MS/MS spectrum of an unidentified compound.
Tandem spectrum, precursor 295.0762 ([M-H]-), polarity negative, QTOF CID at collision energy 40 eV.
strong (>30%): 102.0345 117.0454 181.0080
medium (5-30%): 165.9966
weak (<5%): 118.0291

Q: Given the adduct [M-H]-, what is the neutral mass? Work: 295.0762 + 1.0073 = 296.0835 Da.
Neutral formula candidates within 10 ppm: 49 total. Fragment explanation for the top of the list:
C11H10F2N6O2 +0.5 ppm, 93%
C12H14FN4O2P -1.2 ppm, 100%
C13H16N2O4S +1.3 ppm, 100%
C11H13FN6OS -7.0 ppm, 100%
Parsimony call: C13H16N2O4S (+1.3 ppm, RDBE 7) beats C12H14FN4O2P, which covers the fragments equally but needs more heteroatom kinds.
Identify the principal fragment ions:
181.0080 C7H5N2O2S-, loss of C6H10O2
165.9966 C7H4NO2S-, loss of C6H11NO2
102.0345 C7H4N-, loss of C6H11NO4S
Explained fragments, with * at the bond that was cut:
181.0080 *NS(=O)(=O)c1cccc(C#N)c1
165.9966 *S(=O)(=O)c1cccc(C#N)c1
102.0345 *c1cccc(C#N)c1
Best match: 2-(3-cyanobenzenesulfonamido)-4-methylpentanoic acid (C13H16N2O4S), SMILES CC(C)CC(NS(=O)(=O)c1cccc(C#N)c1)C(=O)O
